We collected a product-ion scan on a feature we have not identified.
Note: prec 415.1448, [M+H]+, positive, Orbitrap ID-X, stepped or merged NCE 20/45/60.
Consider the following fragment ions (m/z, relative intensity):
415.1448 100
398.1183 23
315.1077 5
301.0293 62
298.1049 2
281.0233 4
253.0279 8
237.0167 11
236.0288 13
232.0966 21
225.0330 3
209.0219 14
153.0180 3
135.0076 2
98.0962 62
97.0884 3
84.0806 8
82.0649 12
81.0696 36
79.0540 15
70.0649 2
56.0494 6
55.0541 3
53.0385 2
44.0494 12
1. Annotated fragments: 301.0293 C11H7F6O3+; 98.0962 C6H12N+; 81.0696 C6H9+
2. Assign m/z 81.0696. C6H9+
3. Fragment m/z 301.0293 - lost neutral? C6H14N2
4. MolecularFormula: C17H20F6N2O3
5. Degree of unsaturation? 6
6. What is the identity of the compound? flecainide
7. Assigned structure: O=C(NCC1CCCCN1)c1cc(OCC(F)(F)F)ccc1OCC(F)(F)F
